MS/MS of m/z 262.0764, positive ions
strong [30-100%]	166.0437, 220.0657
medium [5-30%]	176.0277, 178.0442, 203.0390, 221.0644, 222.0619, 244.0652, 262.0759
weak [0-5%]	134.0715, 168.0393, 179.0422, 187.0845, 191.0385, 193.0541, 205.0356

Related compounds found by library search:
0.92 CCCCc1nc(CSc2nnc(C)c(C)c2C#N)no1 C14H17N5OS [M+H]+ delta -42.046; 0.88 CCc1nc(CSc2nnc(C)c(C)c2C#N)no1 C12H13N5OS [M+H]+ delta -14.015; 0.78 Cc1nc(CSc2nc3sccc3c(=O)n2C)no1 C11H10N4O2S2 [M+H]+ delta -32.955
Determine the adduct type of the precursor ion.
[M+H]+
Possible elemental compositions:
C6H14F2N3O4P (+0.5 ppm), C11H11N5OS (+2.7 ppm), C5H14Cl2FN7 (+7.5 ppm), C6H11F4N5S (+7.6 ppm); 26 CHNOPSFCl formulas within 10 ppm
What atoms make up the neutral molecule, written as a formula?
C11H11N5OS
What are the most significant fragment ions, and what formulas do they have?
220.0657 C9H10N5S+; 203.0390 C9H7N4S+; 178.0442 C8H8N3S+; 166.0437 C7H8N3S+; 134.0715 C7H8N3+
IHD?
9
Molecular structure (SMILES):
Cc1nc(CSc2nnc(C)c(C)c2C#N)no1
Which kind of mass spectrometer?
Bruker timsTOF Pro 2
Collision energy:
20 eV
Collision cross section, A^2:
155.2
